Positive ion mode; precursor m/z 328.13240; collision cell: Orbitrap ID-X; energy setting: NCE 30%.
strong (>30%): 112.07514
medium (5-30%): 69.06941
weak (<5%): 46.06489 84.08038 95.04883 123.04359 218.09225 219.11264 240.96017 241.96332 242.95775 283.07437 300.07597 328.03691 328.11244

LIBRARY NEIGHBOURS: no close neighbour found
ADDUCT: [M+H]+
FORMULA: C14H21N3O4S
SMILES: CN(C)S(=O)(=O)Nc1cccc(OC(=O)N2CCCCC2)c1
NAME: 3-((Dimethylsulfamoyl)amino)phenyl piperidine-1-carboxylate
